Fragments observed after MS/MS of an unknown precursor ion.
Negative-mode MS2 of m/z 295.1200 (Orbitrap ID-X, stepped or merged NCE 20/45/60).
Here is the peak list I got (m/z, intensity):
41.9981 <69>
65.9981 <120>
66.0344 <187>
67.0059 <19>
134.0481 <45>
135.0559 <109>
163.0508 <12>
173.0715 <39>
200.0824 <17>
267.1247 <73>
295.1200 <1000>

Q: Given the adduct [M-H]-, what is the neutral mass? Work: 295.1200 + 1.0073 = 296.1273 Da.
For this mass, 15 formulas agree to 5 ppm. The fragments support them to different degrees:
C16H16N4O2 -0.2 ppm, 100%
C8H18ClFN8O -1.1 ppm, 82%
C13H17FN4O3 -4.0 ppm, 89%
C11H16F4N4O +4.2 ppm, 80%
Formula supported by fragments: C16H16N4O2, -0.2 ppm, RDBE 11.
Assign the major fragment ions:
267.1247 C15H15N4O-, loss of carbon monoxide (CO)
135.0559 C7H7N2O-, loss of C9H8N2O
134.0481 C7H6N2O-, loss of C9H9N2O
66.0344 C4H4N-, loss of C12H11N3O2
41.9981 CNO-, loss of C15H15N3O; cyanate
Which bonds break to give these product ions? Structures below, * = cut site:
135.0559 *c1cc(=O)[nH]c(C2CC2)n1
134.0481 *c1cc(=O)[nH]c(C2CC2)n1
Best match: O=C(c1cc(=O)[nH]c(C2CC2)n1)N1CCCc2ncccc21 [C16H16N4O2]
